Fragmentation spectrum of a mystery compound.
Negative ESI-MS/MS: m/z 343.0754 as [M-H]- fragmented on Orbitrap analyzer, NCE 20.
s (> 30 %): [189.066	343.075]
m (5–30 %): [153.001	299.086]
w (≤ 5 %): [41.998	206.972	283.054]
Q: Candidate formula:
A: C17H16N2O4S
Q: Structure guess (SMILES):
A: O=C(O)CC(NC(=O)c1ccc2c(c1)CCC(=O)N2)c1cccs1
